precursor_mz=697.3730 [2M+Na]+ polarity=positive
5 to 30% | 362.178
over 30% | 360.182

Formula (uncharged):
C18H28ClN3O
MS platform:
Bruker timsTOF Pro 2
Which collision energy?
40 eV
Collision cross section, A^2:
274.4
